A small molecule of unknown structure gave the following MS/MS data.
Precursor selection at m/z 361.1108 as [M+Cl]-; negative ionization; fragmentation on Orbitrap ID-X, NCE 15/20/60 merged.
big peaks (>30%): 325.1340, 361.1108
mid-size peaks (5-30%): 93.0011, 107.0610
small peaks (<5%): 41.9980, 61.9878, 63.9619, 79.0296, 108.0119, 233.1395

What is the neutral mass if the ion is [M+Cl]-? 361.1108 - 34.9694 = 326.1414 Da.
The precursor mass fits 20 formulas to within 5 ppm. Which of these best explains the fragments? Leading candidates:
C12H16F2N8O -0.4 ppm, 90%
C14H22N4O3S +0.4 ppm, 99%
C14H19F5N2O -1.1 ppm, 90%
Assigning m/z 93.0011 as C2H5O2S- works for C14H22N4O3S; the same peak has no subformula in C12H16F2N8O.
With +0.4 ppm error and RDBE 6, C14H22N4O3S fits the fragments better than the alternatives.
Consistent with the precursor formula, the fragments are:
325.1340 C14H21N4O3S-, loss of hydrogen chloride (ClH)
107.0610 C6H7N2-, loss of C8H15ClN2O3S
93.0011 C2H5O2S-, loss of C12H17ClN4O
79.0296 C4H3N2-, loss of C10H19ClN2O3S
63.9619 O2S-, loss of C14H22ClN4O
Name: N-[1-(ethanesulfonyl)piperidin-4-yl]-4-ethylpyrimidine-5-carboxamide; Formula: C14H22N4O3S; SMILES: c1(CC)ncncc1C(=O)NC1CCN(S(=O)(=O)CC)CC1
